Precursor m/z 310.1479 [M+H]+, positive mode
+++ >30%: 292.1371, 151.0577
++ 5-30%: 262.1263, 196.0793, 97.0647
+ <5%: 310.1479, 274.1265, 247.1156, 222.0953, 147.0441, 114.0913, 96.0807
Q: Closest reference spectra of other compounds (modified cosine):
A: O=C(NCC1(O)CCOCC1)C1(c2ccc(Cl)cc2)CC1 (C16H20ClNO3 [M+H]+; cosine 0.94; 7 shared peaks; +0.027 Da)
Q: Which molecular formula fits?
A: C16H23NO3S
Q: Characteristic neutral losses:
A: H2O (water) to 292.1371
Q: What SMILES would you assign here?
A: O=C(NCC1(O)CCOCC1)C1(c2cccs2)CCCC1
Q: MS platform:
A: Orbitrap ID-X
Q: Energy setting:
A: NCE 20
